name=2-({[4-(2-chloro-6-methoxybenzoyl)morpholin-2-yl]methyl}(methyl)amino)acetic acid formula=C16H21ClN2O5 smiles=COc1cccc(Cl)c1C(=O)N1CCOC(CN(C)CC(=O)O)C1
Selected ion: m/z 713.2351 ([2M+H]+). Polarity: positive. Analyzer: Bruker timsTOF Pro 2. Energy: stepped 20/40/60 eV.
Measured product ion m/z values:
128.0722,13; 169.0058,56; 357.1214,100
